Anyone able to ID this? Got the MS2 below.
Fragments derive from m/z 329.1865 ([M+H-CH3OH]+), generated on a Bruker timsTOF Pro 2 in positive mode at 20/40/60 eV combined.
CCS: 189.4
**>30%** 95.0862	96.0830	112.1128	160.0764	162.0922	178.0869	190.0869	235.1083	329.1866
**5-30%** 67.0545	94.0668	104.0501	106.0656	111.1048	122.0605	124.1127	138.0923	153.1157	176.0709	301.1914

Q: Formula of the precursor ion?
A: C19H25N2O3+
Q: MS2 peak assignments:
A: 235.1083 C12H15N2O3+, 190.0869 C11H12NO2+, 95.0862 C7H11+
Q: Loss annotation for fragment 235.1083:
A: C7H10
Q: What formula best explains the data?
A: C20H28N2O4
Q: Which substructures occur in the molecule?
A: amide; lactam; methoxy; benzene ring
Q: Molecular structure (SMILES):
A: COC1C(C)C(NC(=O)COc2ccc(N3CCCC3=O)cc2)C1(C)C
